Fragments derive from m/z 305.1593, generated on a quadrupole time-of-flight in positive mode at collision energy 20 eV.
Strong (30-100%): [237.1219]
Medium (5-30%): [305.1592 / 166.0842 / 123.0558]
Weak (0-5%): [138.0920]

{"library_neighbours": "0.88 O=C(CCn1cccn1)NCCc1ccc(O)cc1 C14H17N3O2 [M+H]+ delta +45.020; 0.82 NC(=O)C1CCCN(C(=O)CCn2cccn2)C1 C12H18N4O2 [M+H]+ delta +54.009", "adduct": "[M+H]+", "formula": "C13H19F3N4O", "name": "3-(1H-pyrazol-1-yl)-N-[1-(2,2,2-trifluoroethyl)piperidin-3-yl]propanamide", "smiles": "O=C(CCn1cccn1)NC1CCCN(CC(F)(F)F)C1"}
